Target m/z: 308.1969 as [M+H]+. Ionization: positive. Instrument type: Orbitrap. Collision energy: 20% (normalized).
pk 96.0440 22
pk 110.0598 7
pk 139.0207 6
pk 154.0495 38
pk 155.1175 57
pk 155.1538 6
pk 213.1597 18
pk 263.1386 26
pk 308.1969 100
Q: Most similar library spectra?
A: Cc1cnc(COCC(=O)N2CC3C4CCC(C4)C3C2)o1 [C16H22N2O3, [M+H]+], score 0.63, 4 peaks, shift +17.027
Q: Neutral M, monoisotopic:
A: 307.1896
Q: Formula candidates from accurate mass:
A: C16H25N3O3 (+0.1 ppm), C14H27F2N3S (+0.8 ppm), C9H25N9OS (-2.1 ppm); 6 CHNOPSFCl formulas within 5 ppm
Q: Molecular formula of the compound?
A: C16H25N3O3
Q: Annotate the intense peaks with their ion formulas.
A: 263.1386 C14H19N2O3+; 155.1175 C8H15N2O+; 154.0495 C7H8NO3+
Q: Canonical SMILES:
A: Cc1cnc(COCC(=O)N2CCC3(CCCN3C)CC2)o1
